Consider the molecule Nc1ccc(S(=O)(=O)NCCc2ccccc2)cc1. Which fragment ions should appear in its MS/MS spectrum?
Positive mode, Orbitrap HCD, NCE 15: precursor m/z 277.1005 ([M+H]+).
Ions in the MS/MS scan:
Mass         Rel. Int.
=========================
92.0493      4
105.0697     16
108.0442     6
120.0807     3
156.0113     100
277.1018     3
